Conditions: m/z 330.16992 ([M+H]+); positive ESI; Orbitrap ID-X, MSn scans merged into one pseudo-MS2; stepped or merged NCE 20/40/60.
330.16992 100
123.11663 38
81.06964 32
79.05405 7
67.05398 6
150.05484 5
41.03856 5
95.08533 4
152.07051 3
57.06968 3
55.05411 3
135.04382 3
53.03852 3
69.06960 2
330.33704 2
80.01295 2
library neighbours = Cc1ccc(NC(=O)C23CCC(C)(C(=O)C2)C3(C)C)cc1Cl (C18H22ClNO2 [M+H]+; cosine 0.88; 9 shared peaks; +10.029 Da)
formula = C19H23NO4
precursor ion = C19H24NO4+
class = Lipids and lipid-like molecules / Prenol lipids
name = N-(2,3-DIHYDRO-1,4-BENZODIOXIN-6-YL)-4,7,7-TRIMETHYL-3-OXOBICYCLO[2.2.1]HEPTANE-1-CARBOXAMIDE
smiles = CC12CCC(C(=O)Nc3ccc4c(c3)OCCO4)(CC1=O)C2(C)C
